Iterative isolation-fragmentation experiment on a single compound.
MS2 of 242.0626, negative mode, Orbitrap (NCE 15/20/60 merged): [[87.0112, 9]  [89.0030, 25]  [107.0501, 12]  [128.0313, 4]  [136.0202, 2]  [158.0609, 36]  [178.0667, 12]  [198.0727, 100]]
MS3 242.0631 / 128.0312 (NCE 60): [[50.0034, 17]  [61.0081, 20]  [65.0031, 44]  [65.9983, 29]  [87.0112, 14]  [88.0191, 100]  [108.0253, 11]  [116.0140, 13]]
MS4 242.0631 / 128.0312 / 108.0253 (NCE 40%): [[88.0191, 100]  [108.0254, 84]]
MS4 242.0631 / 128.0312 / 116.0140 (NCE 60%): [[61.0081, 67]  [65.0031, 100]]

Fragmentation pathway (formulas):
C11H10F2NO3-, minus C5H6O3 gives C6H4F2N-, minus FH gives C6H3FN-
ADDUCT	[M-H]-
FORMULA	C11H11F2NO3
SMILES	CC(C)C(=O)Nc1cc(C(=O)O)c(F)cc1F
NAME	2,4-difluoro-5-(2-methylpropanamido)benzoic acid
